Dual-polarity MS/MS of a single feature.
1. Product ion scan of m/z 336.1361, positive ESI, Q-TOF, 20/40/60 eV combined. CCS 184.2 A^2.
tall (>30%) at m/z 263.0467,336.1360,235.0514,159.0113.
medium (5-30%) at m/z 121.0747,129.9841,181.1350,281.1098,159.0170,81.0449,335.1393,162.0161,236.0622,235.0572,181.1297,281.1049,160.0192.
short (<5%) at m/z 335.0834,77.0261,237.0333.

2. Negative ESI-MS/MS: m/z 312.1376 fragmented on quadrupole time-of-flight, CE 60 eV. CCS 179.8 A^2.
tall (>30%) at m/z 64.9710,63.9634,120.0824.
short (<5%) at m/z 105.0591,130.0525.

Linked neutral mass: 313.1469 from 336.1361 as [M+Na]+, 313.1449 from 312.1376 as [M-H]-
{"formula": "C14H23N3O3S", "fragments": "from the [M-H]- precursor, 120.0824 C8H10N-; 64.9710 HO2S-; 63.9634 O2S-", "smiles": "CCc1cccc(NC(=O)CNS(=O)(=O)N(CC)CC)c1"}
